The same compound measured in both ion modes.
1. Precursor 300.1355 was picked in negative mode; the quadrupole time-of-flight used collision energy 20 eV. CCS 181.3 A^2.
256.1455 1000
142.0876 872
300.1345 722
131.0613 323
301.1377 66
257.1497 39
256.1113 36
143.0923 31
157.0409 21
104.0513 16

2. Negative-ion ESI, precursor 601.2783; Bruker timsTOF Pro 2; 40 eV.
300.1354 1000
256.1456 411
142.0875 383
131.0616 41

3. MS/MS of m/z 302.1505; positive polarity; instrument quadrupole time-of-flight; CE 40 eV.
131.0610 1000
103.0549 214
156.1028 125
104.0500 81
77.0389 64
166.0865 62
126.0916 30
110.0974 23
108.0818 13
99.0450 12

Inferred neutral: 301.1428 from 300.1355 as [M-H]-; 301.1428 from 601.2783 as [2M-H]-; 301.1432 from 302.1505 as [M+H]+
Question: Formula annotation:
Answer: C16H19N3O3
Question: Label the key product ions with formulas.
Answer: from the [2M-H]- precursor, 300.1354 C16H18N3O3-; 256.1456 C15H18N3O-; 142.0875 C7H12NO2-; 131.0616 C8H7N2-
Question: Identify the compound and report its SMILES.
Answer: CC1C(C(=O)O)CCCN1C(=O)Cn1ncc2ccccc21
Question: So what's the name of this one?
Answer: rac-(2R,3R)-1-[2-(1H-indazol-1-yl)acetyl]-2-methylpiperidine-3-carboxylic acid
